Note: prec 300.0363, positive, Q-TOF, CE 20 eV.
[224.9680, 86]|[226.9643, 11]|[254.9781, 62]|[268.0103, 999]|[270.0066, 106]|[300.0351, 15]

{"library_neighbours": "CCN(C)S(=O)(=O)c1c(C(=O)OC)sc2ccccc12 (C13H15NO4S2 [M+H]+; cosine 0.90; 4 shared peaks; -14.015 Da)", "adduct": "[M+H]+", "candidate_formulas": "C12H13NO4S2 (+1.4 ppm), C10H10N3O6P (-5.7 ppm), C10H4F3N5O3 (+8.0 ppm), C12H10FNO5S (+8.9 ppm); 55 CHNOPSFCl formulas within 10 ppm", "formula": "C12H13NO4S2", "fragments": "268.0103 C11H10NO3S2+, 254.9781 C10H7O4S2+, 224.9680 C9H5O3S2+", "neutral_losses": "CH4O (methanol) to 268.0103, C2H7N (dimethylamine or ethylamine) to 254.9781", "smiles": "COC(=O)c1sc2ccccc2c1S(=O)(=O)N(C)C"}
